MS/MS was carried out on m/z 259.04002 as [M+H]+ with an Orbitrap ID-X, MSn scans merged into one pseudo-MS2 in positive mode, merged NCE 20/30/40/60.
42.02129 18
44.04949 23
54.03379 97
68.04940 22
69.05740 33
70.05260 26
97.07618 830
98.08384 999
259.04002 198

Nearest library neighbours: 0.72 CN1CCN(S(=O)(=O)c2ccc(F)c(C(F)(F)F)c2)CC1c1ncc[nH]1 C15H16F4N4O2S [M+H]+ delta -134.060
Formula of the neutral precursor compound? C11H12Cl2N2O
Precursor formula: C11H13Cl2N2O+
Chemical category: Benzene and substituted derivatives / Halobenzenes
Inferred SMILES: c1(Cl)cccc(Cl)c1OC(C)C1=NCCN1
Exam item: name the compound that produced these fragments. Lofexidine
